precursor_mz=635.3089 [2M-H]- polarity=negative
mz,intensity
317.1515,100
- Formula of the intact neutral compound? C17H22N2O4
- Top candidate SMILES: Cc1ccc(C(=O)N(C)CC(=O)N2CCCC(C(=O)O)C2)cc1
- Instrument: Bruker timsTOF Pro 2
- Energy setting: 20 eV
- Collision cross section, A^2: 244.8
